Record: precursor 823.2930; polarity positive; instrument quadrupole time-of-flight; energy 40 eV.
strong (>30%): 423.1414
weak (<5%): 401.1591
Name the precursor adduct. [2M+Na]+. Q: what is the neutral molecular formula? C21H19F3N4O.
